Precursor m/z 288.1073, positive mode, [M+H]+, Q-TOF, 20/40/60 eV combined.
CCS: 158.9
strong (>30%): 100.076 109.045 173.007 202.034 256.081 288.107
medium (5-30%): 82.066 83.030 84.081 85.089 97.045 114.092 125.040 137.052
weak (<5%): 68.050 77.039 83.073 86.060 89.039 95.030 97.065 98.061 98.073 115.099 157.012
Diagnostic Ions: 109.045 = fluorobenzyl, 84.081 = tetrahydropyridinium (piperidine type)
Formula: C13H18FNO3S
Rdbe: 5
Smiles: COC1CCN(S(=O)(=O)c2ccc(C)cc2F)CC1
